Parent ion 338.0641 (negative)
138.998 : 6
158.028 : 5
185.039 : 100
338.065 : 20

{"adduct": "[M-H]-", "formula": "C14H17N3O3S2", "name": "ethyl 2-[2-({[2-(thiophen-2-yl)ethyl]carbamoyl}amino)-1,3-thiazol-4-yl]acetate", "smiles": "CCOC(=O)Cc1csc(NC(=O)NCCc2cccs2)n1", "instrument": "Bruker timsTOF Pro 2", "collision_energy": "20 eV", "ccs": "185.7"}
